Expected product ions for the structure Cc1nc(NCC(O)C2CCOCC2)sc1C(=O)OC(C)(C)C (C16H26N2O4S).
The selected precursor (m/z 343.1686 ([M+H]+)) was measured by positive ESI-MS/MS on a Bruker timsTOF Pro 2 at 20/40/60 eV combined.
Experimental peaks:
m/z|Relative intensity
287.107|1000
171.023|464
269.096|258
159.023|131
223.054|95
289.104|64
343.170|51
197.039|47
83.049|43
127.033|42
81.070|35
100.022|35
251.085|34
144.012|34
241.064|33
173.020|29
169.007|26
93.070|23
77.038|22
91.054|22
